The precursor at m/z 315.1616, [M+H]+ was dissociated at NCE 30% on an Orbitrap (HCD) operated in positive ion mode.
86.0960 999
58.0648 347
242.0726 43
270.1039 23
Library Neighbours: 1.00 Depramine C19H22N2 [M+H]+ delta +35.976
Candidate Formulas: C17H19FN4O (+0.1 ppm), C10H27N4O3PS (+0.6 ppm), C19H23ClN2 (-2.1 ppm), C20H18N4 (+3.7 ppm), C9H26N6O2S2 (-4.9 ppm); 16 CHNOPSFCl formulas within 5 ppm
Formula: C19H23ClN2
Diagnostic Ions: 58.0648 = dimethyliminium
Class: Dibenzazepines
Smiles: CN(C)CCCN1c2ccccc2CCc2ccc(Cl)cc21
Name: clomipramine
